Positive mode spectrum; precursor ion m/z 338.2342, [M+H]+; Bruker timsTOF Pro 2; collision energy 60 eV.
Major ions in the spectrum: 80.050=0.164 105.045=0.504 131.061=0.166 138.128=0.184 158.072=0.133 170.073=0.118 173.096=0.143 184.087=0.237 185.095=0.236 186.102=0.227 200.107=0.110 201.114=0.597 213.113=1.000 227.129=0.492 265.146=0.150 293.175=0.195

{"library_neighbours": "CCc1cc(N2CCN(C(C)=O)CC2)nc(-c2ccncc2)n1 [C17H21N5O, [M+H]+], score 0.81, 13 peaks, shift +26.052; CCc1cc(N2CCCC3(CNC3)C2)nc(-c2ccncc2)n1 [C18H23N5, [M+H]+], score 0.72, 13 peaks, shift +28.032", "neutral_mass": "337.2266", "formula": "C20H27N5", "fragments": "213.113 C12H13N4+; 201.114 C11H13N4+; 105.045 C6H5N2+", "smiles": "CCc1cc(N2CCCC3(CCNCC3)C2)nc(-c2ccncc2)n1"}
